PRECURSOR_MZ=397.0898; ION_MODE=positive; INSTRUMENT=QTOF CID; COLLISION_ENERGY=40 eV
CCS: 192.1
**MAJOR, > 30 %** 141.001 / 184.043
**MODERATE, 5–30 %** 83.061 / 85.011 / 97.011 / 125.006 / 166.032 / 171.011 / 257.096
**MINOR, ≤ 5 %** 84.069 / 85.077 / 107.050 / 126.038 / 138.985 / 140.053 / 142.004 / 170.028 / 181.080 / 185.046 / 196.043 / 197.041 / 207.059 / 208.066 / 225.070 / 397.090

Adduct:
[M+H]+
What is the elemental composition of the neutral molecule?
C17H20N2O5S2
Proposed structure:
COc1ccc(S(=O)(=O)N2CCN(Cc3ccsc3C(=O)O)CC2)cc1
